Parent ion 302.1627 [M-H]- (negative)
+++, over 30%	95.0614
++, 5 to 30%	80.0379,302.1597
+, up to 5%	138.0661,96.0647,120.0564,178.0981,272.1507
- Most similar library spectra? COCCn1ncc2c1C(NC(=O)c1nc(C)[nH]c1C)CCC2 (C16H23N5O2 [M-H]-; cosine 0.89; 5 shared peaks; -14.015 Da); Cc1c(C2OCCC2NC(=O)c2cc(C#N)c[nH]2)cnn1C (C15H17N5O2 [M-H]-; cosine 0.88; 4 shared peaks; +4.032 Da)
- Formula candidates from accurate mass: C15H21N5O2 (+1.5 ppm), C12H22FN5O3 (-2.3 ppm), C13H20F3N5 (+9.6 ppm); 14 CHNOPSFCl formulas within 10 ppm
- Neutral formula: C15H21N5O2
- Connectivity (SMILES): CCc1nc(C(=O)NC2CCOC2c2cnn(C)c2C)c[nH]1
- Which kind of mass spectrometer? Bruker timsTOF Pro 2
- Collision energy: 40 eV
- Collision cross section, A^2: 177.7
